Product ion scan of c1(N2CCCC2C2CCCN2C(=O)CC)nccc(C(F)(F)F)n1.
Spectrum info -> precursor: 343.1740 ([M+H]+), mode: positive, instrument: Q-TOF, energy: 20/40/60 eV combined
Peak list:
    79.055 6.9
    95.087 6.7
    96.083 4.0
    107.086 7.5
    112.113 3.2
    124.113 13.3
    129.027 5.3
    156.038 7.5
    168.139 15.7
    176.044 44.7
    180.139 4.4
    216.075 7.9
    270.123 5.3
    287.149 9.7
    343.175 100.0
Collision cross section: 173.1
